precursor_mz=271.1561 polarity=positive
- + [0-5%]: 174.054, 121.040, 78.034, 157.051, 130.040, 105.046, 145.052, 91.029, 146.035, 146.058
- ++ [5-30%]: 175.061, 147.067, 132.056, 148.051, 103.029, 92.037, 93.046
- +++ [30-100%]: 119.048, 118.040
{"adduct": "[M+H]+", "formula": "C15H18N4O", "groups": "amide; pyridine; imidazole", "smiles": "O=C(c1cnc2[nH]cnc2c1)N1CCC1C1CCCC1", "instrument": "Bruker timsTOF Pro 2", "collision_energy": "60 eV", "ccs": "169.6"}
